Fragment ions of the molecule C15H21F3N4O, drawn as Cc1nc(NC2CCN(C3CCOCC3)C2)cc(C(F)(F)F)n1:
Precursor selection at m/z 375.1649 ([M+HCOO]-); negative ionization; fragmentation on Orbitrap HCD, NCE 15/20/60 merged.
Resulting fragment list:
strong (>30%): 176.0432 [C6H5F3N3-] 329.1593 [C15H20F3N4O-]
medium (5-30%): 44.9976 202.0588 [C8H7F3N3-]
weak (<5%): 245.1008 [C10H12F3N4-] 271.1165 [C12H14F3N4-] 299.1478 [C14H18F3N4-]
